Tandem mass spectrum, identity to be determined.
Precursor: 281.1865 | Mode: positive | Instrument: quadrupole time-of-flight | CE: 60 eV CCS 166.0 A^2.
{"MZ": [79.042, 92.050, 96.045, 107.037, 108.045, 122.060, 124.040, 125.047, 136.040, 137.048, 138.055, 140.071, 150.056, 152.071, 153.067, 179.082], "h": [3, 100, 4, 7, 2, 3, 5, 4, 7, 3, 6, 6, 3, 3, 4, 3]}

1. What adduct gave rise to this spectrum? [M+H]+
2. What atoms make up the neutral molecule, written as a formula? C15H24N2O3
3. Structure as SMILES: COc1ccnc(CN2CC(C)OCC2(C)C)c1OC
4. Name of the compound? 4-[(3,4-dimethoxypyridin-2-yl)methyl]-2,5,5-trimethylmorpholine
